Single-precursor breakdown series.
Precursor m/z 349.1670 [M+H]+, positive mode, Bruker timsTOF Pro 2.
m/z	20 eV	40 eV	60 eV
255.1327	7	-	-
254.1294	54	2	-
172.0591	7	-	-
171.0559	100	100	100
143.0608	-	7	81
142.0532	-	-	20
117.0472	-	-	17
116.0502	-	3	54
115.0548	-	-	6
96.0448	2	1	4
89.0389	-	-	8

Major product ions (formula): 254.1294 C15H16N3O+, 171.0559 C10H7N2O+, 143.0608 C9H7N2+, 142.0532 C9H6N2+, 116.0502 C8H6N+. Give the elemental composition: C20H20N4O2. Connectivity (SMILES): O=C(c1ccc(-n2cccn2)cc1)N1CCC(Oc2ccccn2)CC1.
